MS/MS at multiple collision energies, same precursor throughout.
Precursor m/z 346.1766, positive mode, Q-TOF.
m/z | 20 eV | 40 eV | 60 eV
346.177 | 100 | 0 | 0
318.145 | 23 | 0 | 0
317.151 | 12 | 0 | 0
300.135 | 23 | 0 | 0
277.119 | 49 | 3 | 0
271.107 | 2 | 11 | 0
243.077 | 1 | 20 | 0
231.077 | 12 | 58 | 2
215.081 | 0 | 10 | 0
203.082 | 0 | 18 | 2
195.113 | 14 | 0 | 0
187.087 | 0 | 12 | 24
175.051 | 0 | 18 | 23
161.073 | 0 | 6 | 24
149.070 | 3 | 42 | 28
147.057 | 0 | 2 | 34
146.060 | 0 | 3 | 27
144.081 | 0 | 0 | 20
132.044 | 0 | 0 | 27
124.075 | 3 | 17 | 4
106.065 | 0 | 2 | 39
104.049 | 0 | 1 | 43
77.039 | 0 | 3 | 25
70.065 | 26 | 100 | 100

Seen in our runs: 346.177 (C18H24N3O4+) tops the low-energy scan, 70.065 (C4H8N+) tops the high-energy scan.
1. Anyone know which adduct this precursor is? [M+H]+
2. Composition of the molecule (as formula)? C18H23N3O4
3. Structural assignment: CCOC(=O)Nc1cccc(NC(=O)C2CC(=O)N(C3CC3)C2)c1C
